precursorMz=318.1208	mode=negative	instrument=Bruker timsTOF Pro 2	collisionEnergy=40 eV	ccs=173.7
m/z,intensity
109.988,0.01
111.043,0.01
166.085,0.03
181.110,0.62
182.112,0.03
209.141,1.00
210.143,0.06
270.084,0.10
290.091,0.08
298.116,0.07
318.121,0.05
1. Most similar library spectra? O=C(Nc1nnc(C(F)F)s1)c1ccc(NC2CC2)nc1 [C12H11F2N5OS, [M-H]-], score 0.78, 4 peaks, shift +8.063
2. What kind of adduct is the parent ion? [M-H]-
3. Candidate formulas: C14H17N5O4 (+0.1 ppm), C12H19F2N5OS (+0.7 ppm), C10H21F3N3O3P (+2.5 ppm), C9H18ClN9O2 (+2.8 ppm), C8H19F2N5O6 (-7.1 ppm); 41 CHNOPSFCl formulas within 10 ppm
4. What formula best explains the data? C12H19F2N5OS
5. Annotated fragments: 298.116 C12H17FN5OS-, 290.091 C10H14F2N5OS-, 270.084 C10H13FN5OS-
6. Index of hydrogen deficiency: 5
7. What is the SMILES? CN(CC1(N(C)C)CCC1)C(=O)Nc1nnc(C(F)F)s1
